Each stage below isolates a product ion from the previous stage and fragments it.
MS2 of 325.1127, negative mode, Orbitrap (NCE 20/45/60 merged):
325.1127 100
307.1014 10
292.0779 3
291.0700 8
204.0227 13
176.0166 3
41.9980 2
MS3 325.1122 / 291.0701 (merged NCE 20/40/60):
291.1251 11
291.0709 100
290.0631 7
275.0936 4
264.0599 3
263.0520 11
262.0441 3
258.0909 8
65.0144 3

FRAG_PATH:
C17H17N4OS-, minus CH6O gives C16H11N4S-
Adduct	[M-H]-
Formula	C17H18N4OS
Name	3-(DIMETHYLAMINO)-N-[2-METHYL-5-(1H-PYRAZOL-5-YL)THIOPHEN-3-YL]BENZAMIDE
Smiles	Cc1sc(-c2ccn[nH]2)cc1NC(=O)c1cccc(N(C)C)c1
